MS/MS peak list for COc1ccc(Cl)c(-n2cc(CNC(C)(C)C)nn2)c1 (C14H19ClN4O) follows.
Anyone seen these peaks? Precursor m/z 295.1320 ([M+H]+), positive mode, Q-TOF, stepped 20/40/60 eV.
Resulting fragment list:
{239.070, 0.26};{211.064, 0.13};{194.037, 1.00};{179.014, 0.36};{164.026, 0.19};{159.069, 0.31};{151.019, 0.33};{144.044, 0.14};{131.073, 0.13};{130.064, 0.17};{129.057, 0.22};{128.049, 0.27};{116.049, 0.23};{102.046, 0.13}
Collision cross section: 174.9
